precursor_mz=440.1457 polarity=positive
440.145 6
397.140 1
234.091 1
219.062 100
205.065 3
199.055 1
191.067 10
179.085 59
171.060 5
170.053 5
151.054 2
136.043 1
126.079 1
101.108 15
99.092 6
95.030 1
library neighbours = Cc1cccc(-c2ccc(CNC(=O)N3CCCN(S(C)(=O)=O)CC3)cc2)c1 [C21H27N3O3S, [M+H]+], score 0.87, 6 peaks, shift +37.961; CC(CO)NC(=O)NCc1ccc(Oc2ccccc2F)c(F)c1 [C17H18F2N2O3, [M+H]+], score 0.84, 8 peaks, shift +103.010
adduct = [M+H]+
formula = C20H23F2N3O4S
fragments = 219.062 C13H9F2O+, 191.067 C12H9F2+, 171.060 C12H8F+, 101.108 C5H13N2+, 99.092 C5H11N2+
smiles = CS(=O)(=O)N1CCCN(C(=O)NCc2ccc(Oc3ccccc3F)c(F)c2)CC1
instrument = Bruker timsTOF Pro 2
collision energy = stepped 20/40/60 eV
ccs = 198.6
